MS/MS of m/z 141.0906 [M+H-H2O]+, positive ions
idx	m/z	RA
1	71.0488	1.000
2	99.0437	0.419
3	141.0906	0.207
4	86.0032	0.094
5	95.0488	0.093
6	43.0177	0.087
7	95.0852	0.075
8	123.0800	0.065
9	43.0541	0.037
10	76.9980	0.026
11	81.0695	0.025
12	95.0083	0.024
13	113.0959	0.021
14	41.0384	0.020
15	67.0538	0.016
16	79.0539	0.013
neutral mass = 158.0943
candidate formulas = C8H14O3 (-2.6 ppm)
formula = C8H14O3
fragments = 123.0800 C8H11O+, 99.0437 C5H7O2+, 95.0852 C7H11+, 95.0488 C6H7O+, 71.0488 C4H7O+, 43.0541 C3H7+, 43.0177 C2H3O+
neutral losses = H2O (water) to 123.0800; CH2O2 (formic acid (or H2O + CO)) to 95.0852
groups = carboxylic acid
smiles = CC(CC1CCCO1)C(=O)O
instrument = Orbitrap ID-X
collision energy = 20% (normalized)
